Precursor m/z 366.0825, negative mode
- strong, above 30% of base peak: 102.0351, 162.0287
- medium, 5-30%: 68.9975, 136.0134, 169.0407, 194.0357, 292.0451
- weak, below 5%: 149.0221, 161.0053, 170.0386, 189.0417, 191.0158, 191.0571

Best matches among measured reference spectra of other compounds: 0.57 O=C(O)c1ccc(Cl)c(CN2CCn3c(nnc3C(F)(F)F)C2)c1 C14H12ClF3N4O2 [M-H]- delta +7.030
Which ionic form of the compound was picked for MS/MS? [M+HCOO]-
Formula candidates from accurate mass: C16H14ClF2N3 (-0.4 ppm), C14H10F3N5O (+1.7 ppm), C13H21Cl2N3S (+3.0 ppm), C10H21ClFNO5S (+9.3 ppm); 66 CHNOPSFCl formulas within 10 ppm
Predicted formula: C14H10F3N5O
Major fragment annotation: 162.0287 C5H3F3N3-; 136.0134 C3HF3N3-; 102.0351 C7H4N-
Structure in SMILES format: N#Cc1cccc(C(=O)N2CCn3c(nnc3C(F)(F)F)C2)c1
Instrument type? Bruker timsTOF Pro 2
Which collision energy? 60 eV
CCS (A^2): 177.7
